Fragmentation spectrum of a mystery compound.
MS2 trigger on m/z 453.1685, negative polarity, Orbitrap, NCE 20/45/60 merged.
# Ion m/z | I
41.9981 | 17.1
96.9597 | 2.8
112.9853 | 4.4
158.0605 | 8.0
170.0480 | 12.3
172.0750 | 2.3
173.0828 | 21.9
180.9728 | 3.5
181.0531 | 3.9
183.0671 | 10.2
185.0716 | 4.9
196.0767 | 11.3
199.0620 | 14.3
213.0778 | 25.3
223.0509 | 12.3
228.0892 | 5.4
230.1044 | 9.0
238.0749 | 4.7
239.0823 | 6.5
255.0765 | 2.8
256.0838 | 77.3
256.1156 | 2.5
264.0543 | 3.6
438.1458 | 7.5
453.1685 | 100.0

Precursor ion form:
[M-H]-
Give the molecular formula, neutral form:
C25H22N6O3
Translate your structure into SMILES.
Cc1nc(-c2ccc(NC(=O)CN3C(=O)NC(C)(c4ccc5ccccc5c4)C3=O)cc2)n[nH]1
